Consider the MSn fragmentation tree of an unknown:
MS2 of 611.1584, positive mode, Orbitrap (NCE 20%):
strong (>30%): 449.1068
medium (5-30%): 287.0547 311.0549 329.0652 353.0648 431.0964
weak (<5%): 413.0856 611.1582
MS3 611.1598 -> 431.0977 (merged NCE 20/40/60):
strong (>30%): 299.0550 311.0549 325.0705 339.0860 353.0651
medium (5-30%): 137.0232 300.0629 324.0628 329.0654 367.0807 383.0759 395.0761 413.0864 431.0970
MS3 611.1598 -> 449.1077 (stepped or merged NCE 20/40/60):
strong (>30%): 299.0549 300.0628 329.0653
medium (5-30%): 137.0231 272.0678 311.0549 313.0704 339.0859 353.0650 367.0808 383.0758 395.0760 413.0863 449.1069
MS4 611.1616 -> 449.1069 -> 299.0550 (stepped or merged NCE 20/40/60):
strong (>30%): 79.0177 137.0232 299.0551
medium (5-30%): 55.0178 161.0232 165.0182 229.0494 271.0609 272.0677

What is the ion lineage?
C27H31O16+ -(C6H12O6)-> C21H19O10+
C27H31O16+ -(C6H10O5)-> C21H21O11+ -(C5H10O5)-> C16H11O6+
{"adduct": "[M+H]+", "formula": "C27H30O16", "name": "2''-O-beta-L-galactopyranosylorientin", "smiles": "OC1C(OC2C(c3c(O)cc(O)c4c(=O)cc(-c5ccc(O)c(O)c5)oc34)OC(CO)C(O)C2O)OC(CO)C(O)C1O", "main_family": "Ranunculaceae"}
